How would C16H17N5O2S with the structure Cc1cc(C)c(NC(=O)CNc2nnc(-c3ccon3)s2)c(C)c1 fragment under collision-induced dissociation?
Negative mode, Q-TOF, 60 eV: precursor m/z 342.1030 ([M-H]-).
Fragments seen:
65.999: 2; 66.009: 4; 68.016: 100; 134.098: 14; 159.091: 7
CCS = 187.4
